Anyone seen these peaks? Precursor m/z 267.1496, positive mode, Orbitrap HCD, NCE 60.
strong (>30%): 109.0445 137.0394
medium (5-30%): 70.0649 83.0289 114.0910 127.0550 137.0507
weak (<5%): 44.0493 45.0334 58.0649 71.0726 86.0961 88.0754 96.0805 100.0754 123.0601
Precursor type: [M+H]+. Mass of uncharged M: 266.1431. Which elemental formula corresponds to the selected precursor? C14H20FN2O2+. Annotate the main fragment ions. 137.0394 C8H6FO+; 114.0910 C6H12NO+; 109.0445 C7H6F+; 70.0649 C4H8N+; 58.0649 C3H8N+. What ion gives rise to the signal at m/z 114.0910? C6H12NO+. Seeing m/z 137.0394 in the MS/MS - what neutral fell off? C6H14N2O. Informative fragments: 109.0445 = fluorobenzyl. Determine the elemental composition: C14H19FN2O2. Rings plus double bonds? 6. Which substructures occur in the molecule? amide, tertiary amine, benzene ring, morpholine, aryl fluoride. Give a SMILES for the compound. O=C(NCC1CN(C)CCO1)c1ccc(F)c(C)c1.
